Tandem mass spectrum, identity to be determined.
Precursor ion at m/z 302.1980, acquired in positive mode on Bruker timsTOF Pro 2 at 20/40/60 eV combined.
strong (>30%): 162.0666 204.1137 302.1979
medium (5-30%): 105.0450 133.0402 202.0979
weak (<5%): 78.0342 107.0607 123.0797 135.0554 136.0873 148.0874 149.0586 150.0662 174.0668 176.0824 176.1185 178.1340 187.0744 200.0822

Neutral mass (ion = [M+H]+): 302.1980 - 1.0073 = 301.1907 Da.
Within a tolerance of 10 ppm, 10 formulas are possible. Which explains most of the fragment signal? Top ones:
C8H25ClFN9 +0.6 ppm, 17%
C16H23N5O +1.5 ppm, 100%
C13H24FN5O2 -2.3 ppm, 6%
C14H28N3O2P -4.0 ppm, 6%
Formula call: C16H23N5O | +1.5 ppm | RDBE 8
Main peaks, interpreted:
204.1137 C11H14N3O+, loss of C5H10N2
202.0979 C11H12N3O+, loss of C5H12N2
162.0666 C8H8N3O+, loss of C8H16N2
133.0402 C7H5N2O+, loss of C9H19N3
105.0450 C6H5N2+, loss of C10H19N3O
ID: CCC(CC#N)NC(=O)Nc1ccc(N2CCCC2)nc1C  FORMULA: C16H23N5O
